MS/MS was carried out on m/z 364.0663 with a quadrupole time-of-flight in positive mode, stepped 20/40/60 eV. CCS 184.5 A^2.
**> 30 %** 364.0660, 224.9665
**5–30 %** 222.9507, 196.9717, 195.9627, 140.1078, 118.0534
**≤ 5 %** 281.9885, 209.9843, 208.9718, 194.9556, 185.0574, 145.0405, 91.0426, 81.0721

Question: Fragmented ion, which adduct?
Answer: [M+H]+
Question: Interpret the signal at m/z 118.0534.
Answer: C7H6N2+
Question: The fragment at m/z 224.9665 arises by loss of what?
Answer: C8H13NO
Question: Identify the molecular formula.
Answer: C16H18BrN3O2
Question: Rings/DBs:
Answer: 9
Question: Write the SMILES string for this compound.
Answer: O=C(c1c[nH]c2ncc(Br)cc12)N1CCOCC12CCCC2
